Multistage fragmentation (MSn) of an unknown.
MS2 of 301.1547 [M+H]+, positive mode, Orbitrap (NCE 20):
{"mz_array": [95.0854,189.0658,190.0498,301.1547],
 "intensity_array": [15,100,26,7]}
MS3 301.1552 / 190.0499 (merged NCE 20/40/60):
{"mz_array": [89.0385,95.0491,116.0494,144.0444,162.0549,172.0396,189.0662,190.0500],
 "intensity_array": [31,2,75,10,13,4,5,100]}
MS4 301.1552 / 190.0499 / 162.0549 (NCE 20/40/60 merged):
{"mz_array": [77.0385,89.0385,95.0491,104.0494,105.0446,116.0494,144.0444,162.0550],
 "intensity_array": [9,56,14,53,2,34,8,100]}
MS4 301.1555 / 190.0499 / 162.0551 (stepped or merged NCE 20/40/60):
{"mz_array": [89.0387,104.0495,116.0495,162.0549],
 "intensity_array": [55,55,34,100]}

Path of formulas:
C17H21N2O3+, minus C7H13N gives C10H8NO3+, minus CO gives C9H8NO2+
C17H21N2O3+, minus C7H13N gives C10H8NO3+, minus CO gives C9H8NO2+
Formula: C17H20N2O3
Smiles: O=C(NC1CCC(CO)CC1)c1coc(-c2ccccc2)n1
